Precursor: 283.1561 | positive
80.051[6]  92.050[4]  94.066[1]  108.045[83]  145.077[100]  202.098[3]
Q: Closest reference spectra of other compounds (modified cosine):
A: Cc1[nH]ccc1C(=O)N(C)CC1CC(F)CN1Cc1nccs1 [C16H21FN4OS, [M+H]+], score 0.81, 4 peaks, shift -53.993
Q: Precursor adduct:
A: [M+H]+
Q: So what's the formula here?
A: C16H18N4O
Q: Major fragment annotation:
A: 145.077 C9H9N2+, 108.045 C6H6NO+, 92.050 C6H6N+, 80.051 C5H6N+
Q: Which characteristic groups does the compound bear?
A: amide; benzene ring; imidazole
Q: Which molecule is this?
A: N-[2-(1H-1,3-benzodiazol-2-yl)ethyl]-N,1-dimethyl-1H-pyrrole-2-carboxamide
Q: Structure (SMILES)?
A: Cn1cccc1C(=O)N(C)CCc1nc2ccccc2[nH]1
Q: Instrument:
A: Bruker timsTOF Pro 2
Q: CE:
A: 40 eV
Q: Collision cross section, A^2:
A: 166.6
